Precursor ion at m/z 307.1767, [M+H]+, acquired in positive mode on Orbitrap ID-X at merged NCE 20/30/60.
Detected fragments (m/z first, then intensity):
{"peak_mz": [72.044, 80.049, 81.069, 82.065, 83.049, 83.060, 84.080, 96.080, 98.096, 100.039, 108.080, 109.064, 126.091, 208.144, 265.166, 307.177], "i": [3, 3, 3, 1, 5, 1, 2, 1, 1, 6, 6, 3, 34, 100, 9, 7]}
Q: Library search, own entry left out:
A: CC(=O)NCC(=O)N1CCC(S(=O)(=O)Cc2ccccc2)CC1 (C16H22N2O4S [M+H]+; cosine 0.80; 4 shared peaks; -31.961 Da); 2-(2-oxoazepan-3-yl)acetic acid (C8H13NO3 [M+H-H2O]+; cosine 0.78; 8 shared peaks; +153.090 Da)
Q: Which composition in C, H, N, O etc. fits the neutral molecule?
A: C15H22N4O3
Q: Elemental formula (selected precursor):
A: C15H23N4O3+
Q: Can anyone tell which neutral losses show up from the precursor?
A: C2H2O (ketene) to 265.166
Q: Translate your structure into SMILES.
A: CC(=O)NCC(=O)N1CCCC(Cc2nc(C3CC3)no2)C1
